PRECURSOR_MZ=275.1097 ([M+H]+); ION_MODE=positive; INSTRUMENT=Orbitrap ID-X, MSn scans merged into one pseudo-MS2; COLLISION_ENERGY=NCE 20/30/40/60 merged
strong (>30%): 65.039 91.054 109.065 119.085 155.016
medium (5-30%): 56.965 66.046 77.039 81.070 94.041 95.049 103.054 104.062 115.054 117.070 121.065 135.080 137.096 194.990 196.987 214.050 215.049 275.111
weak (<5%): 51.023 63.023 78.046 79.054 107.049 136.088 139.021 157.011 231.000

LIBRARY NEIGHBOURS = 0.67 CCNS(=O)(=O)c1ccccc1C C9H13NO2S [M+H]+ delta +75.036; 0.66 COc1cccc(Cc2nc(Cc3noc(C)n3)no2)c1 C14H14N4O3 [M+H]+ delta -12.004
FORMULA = C16H18O2S
DIAGNOSTIC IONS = 77.039 = phenyl
SMILES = c1cc(C)ccc1S(=O)(=O)c1c(C)cc(C)cc1C
